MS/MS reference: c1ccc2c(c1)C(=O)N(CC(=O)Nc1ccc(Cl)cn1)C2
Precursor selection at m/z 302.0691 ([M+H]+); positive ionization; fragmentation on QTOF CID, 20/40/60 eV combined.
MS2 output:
302.0698 / 3 C15H13ClN3O2+;
174.0556 / 11 C10H8NO2+;
146.0604 / 100 C9H8NO+;
119.0493 / 5 C8H7O+;
118.0652 / 2 C8H8N+;
117.0578 / 2 C8H7N+;
91.0546 / 17 C7H7+
Ion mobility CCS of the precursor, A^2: 167.9
